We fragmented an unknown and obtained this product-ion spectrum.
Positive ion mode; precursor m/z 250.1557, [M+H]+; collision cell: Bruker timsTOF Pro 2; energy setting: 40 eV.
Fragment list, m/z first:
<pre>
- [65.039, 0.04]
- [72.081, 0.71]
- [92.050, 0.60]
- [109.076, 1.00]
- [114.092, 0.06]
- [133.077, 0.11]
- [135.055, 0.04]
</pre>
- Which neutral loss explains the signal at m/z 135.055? C6H13NO
- Class-specific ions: 72.081 = valine immonium
- Deduce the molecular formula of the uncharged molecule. C13H19N3O2
- Moieties: amide; pyridine
- What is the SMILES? CC(=O)NC(C(=O)Nc1cccc(C)n1)C(C)C
